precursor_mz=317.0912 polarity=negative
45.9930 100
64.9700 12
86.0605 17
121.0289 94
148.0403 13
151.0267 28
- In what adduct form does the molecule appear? [M+Cl]-
- Empirical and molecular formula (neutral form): C13H18N2O5
- Precursor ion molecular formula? C13H18ClN2O5-
- Identify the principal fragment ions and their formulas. 148.0403 C8H6NO2-; 121.0289 C7H5O2-; 86.0605 C4H8NO-; 45.9930 NO2-
- Proposed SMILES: c1cc([N+](=O)[O-])ccc1C(O)C(CO)NC(=O)C(C)C
- Give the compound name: Corynecin III
- Instrument: Orbitrap ID-X
- Collision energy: 60% (normalized)
